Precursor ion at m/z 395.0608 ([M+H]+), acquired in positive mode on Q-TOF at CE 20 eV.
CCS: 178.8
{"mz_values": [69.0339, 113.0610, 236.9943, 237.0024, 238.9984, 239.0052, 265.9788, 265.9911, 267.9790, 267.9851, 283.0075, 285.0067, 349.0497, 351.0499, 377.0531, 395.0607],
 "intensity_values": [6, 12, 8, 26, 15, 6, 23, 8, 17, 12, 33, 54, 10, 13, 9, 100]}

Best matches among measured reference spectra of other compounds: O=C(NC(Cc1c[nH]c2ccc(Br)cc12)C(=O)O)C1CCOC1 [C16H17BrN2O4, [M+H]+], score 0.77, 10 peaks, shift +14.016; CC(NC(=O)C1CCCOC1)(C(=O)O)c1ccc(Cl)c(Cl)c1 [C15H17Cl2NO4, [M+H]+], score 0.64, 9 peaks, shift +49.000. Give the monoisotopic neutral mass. 394.0528. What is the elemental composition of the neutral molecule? C17H19BrN2O4. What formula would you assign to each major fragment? 283.0075 C11H12BrN2O2+, 237.0024 C10H10BrN2+, 113.0610 C6H9O2+. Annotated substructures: carboxylic acid, amide, benzene ring, indole, aryl bromide. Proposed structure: O=C(CC1CCOC1)NC(Cc1c[nH]c2ccc(Br)cc12)C(=O)O.
